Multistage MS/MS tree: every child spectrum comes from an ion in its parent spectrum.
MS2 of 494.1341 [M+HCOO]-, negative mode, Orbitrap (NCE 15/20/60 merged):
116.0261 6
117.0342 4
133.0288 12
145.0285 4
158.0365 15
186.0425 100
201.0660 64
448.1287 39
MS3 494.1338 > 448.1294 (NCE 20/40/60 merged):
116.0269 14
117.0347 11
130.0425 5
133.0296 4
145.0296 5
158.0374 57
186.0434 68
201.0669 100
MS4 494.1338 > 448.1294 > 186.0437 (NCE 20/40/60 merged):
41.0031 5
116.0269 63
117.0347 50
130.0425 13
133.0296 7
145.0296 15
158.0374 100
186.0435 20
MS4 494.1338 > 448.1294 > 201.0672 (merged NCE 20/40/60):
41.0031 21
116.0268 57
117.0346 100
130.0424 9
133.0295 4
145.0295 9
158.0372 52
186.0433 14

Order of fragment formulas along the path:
C23H20F4N3O5- -(CH2O2)-> C22H18F4N3O3- -(C12H12F4NO)-> C10H6N2O2-
C23H20F4N3O5- -(CH2O2)-> C22H18F4N3O3- -(C11H9F4NO)-> C11H9N2O2-
1. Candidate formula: C22H19F4N3O3
2. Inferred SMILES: COc1ccc(-c2ccc(=O)n(CCCC(=O)Nc3ccc(F)c(C(F)(F)F)c3)n2)cc1
